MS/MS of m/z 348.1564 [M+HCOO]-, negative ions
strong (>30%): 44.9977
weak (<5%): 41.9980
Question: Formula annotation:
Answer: C16H21N3O3
Question: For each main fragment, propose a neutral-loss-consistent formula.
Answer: 41.9980 CNO-
Question: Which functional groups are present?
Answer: lactam; urea; benzene ring
Question: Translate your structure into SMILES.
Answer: O=C(NCC1CCCO1)NC1CC(=O)N(c2ccccc2)C1
Question: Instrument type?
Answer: Orbitrap ID-X
Question: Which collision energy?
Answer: 60% (normalized)
